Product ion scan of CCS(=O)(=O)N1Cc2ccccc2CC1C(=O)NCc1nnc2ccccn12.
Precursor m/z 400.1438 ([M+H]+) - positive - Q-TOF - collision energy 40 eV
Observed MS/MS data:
mz = { 120.056, 130.066, 132.056, 132.081, 149.083, 158.097, 175.062, 224.075 };
intensity = { 22, 71, 100, 19, 30, 3, 10, 34 };
Ion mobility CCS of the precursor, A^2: 186.9
